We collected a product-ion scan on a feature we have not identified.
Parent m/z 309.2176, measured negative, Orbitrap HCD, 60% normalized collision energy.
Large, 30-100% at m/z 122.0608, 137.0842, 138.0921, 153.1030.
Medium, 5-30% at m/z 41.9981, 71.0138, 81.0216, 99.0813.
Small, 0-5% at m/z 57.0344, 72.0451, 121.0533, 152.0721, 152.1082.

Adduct [M-H]- -> M = 309.2176 + 1.0073 = 310.2249 Da
Within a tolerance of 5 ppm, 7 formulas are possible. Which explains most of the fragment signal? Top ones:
C11H31N6O2P +0.9 ppm, 14%
C17H30N2O3 -2.5 ppm, 97%
C10H27FN8O2 +2.5 ppm, 23%
C10H30N8OS -4.7 ppm, 11%
The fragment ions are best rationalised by C17H30N2O3 (delta -2.5 ppm, RDBE 4).
Annotated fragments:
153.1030 C8H13N2O-, loss of C9H16O2
152.0721 C8H10NO2-, loss of C9H19NO
138.0921 C8H12NO-, loss of C9H17NO2
137.0842 C8H11NO-, loss of C9H18NO2
122.0608 C7H8NO-, loss of C10H21NO2
121.0533 C7H7NO-, loss of C10H22NO2
99.0813 C6H11O-, loss of C11H18N2O2
81.0216 C4H3NO-, loss of C13H26NO2
41.9981 CNO-, loss of C16H29NO2; cyanate
We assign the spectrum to N'-(5,5-dimethyl-3-oxocyclohex-1-en-1-yl)-4-hydroxynonanehydrazide, formula C17H30N2O3, SMILES CCCCCC(O)CCC(=O)NNC1=CC(=O)CC(C)(C)C1.
